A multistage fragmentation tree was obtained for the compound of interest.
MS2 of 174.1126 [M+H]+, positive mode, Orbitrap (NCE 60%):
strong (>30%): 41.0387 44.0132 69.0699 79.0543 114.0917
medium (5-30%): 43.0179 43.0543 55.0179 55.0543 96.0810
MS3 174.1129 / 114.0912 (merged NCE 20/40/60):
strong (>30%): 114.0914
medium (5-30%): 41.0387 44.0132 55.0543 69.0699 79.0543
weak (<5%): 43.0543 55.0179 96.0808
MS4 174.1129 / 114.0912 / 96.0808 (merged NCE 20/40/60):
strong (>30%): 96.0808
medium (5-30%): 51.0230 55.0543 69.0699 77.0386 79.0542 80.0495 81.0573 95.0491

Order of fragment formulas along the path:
C8H16NO3+, minus C2H4O2 gives C6H12NO+, minus H2O gives C6H10N+
1. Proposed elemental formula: C8H15NO3
2. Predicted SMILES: CC(=O)NCCCCCC(=O)O
3. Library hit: 6-Acetamidohexanoic acid
